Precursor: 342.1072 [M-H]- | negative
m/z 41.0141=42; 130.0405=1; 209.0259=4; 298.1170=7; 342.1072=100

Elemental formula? C15H16F3N3O3. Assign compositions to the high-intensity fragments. 298.1170 C14H15F3N3O-; 41.0141 CHN2-. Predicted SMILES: N(C(=O)c1ccc(F)c(C(F)F)c1)C(c1noc(=O)[nH]1)C(C)(C)C. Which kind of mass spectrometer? Orbitrap ID-X. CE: NCE 20/30/60 merged.
